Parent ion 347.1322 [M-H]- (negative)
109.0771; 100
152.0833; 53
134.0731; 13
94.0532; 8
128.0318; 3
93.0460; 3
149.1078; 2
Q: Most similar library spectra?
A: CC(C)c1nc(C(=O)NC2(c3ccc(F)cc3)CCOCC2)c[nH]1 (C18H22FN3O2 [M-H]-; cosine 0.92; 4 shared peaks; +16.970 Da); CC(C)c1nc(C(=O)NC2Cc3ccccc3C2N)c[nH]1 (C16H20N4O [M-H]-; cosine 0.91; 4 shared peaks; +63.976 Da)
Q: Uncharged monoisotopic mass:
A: 348.1398
Q: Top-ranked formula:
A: C17H18F2N4O2
Q: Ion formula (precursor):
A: C17H17F2N4O2-
Q: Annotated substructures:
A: amide; lactam; benzene ring; pyrazole; aryl fluoride
Q: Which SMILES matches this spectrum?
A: CC(C)c1[nH]ncc1C(=O)NC1CC(=O)N(c2c(F)cccc2F)C1
Q: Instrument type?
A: Bruker timsTOF Pro 2
Q: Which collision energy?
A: 40 eV
Q: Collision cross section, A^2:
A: 190.4
